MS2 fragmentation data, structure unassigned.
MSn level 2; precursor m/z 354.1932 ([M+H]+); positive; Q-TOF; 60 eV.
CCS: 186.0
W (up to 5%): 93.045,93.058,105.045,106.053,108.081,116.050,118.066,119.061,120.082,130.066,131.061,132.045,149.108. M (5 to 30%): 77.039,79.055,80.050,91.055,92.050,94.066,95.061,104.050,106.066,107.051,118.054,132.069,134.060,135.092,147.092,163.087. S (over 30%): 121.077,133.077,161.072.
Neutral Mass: 353.1852
Diagnostic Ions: 77.039 = phenyl
Formula: C19H23N5O2
Rdbe: 11
Groups: lactam; aniline nitrogen; benzene ring; pyrazole
Smiles: Cc1ccc2oc(NCC3CCC(=O)N(C)C3c3cnn(C)c3)nc2c1
